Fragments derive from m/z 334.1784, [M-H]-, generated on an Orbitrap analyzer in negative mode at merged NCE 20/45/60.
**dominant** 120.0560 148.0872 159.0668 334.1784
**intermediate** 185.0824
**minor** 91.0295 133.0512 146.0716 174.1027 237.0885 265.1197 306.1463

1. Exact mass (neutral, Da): 335.1858
2. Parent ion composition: C18H20N7-
3. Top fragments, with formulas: 159.0668 C8H7N4-, 148.0872 C8H10N3-, 120.0560 C6H6N3-
4. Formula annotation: C18H21N7
5. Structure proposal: c1nc(C2CCC2)cc(N2CCN(c3ncnc4cc[nH]c34)CC2)n1
